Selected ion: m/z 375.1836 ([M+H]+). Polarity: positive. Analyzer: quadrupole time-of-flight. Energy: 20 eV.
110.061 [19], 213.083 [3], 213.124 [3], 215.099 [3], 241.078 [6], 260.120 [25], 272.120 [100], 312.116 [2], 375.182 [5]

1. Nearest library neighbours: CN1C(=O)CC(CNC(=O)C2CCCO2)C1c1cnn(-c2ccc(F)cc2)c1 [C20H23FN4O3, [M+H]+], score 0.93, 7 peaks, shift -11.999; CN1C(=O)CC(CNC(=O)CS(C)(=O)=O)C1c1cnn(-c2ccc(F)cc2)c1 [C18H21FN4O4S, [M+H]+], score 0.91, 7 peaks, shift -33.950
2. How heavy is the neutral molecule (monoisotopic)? 374.1754
3. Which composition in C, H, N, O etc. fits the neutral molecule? C19H23FN4O3
4. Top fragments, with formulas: 272.120 C15H15FN3O+, 260.120 C14H15FN3O+, 241.078 C14H10FN2O+, 213.124 C10H17N2O3+, 110.061 C6H8NO+
5. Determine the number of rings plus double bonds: 10
6. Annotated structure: COC(C)C(=O)NCC1CC(=O)N(C)C1c1cnn(-c2ccc(F)cc2)c1
